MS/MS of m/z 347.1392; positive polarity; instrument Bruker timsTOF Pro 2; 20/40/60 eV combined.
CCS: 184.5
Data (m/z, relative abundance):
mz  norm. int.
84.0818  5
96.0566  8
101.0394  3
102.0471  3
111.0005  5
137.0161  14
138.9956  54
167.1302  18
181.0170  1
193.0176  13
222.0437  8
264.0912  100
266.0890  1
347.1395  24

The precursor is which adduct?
[M+H]+
Neutral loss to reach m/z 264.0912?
C3H5N3
Predicted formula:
C16H19ClN6O
What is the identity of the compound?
{[5-(2-chlorophenyl)-1,3,4-oxadiazol-2-yl]methyl}[(4-methyl-4H-1,2,4-triazol-3-yl)methyl]propylamine
Please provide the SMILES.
c1(-c2ccccc2Cl)nnc(CN(CCC)Cc2nncn2C)o1
